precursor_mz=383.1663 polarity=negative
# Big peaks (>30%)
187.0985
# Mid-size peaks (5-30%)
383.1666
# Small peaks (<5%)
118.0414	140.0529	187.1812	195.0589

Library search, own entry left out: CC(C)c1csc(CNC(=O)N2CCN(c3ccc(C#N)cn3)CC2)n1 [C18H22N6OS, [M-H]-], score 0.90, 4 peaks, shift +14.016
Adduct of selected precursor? [M-H]-
Candidate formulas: C19H24N6OS (+0.9 ppm), C11H25F5N6OS (+1.3 ppm), C14H30FN4O3PS (-6.4 ppm); 88 CHNOPSFCl formulas within 10 ppm
Elemental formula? C19H24N6OS
For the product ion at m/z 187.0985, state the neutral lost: C9H12N2OS
Tentative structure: CC(C)(C)c1csc(CNC(=O)N2CCN(c3ccc(C#N)cn3)CC2)n1
Instrument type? Bruker timsTOF Pro 2
Energy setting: 20 eV
CCS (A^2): 208.2
